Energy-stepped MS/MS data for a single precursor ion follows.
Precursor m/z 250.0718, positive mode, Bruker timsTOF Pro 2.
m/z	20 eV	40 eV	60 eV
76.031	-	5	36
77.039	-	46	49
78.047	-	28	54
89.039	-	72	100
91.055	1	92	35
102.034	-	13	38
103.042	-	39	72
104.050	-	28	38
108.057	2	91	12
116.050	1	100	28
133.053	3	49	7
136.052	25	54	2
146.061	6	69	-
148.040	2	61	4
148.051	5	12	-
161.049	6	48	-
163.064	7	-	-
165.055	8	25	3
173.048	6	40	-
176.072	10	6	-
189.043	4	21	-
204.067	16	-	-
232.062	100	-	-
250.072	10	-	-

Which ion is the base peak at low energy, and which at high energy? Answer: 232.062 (C12H10NO4+) and 89.039 (C7H5+), respectively.
- What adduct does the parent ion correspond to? [M+H]+
- Give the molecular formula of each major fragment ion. 232.062 C12H10NO4+; 204.067 C11H10NO3+; 189.043 C10H7NO3+; 176.072 C10H10NO2+; 173.048 C10H7NO2+; 161.049 C9H7NO2+; 146.061 C9H8NO+; 136.052 C8H8O2+
- MolecularFormula: C12H11NO5
- Proposed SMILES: COc1ccc(OC)c(-c2cc(C(=O)O)no2)c1
